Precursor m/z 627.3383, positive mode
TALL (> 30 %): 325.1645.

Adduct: [2M+Na]+
Formula: C16H22N4O2
Precursor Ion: C32H44N8NaO4+
Smiles: C(NC(=O)C1CC(OC)CN1C)c1cn2c(C)cccc2n1
Instrument: Bruker timsTOF Pro 2
Collision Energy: stepped 20/40/60 eV
Ccs: 249.4
